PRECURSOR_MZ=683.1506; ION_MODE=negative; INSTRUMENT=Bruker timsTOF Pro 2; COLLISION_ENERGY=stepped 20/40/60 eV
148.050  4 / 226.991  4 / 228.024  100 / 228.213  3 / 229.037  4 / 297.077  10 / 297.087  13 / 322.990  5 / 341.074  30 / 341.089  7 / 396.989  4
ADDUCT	[2M-H]-
FORMULA	C16H14N4O3S
RDBE	12
SMILES	O=C(O)C1COCCN1c1ncnc2c(-c3ccccc3)nsc12
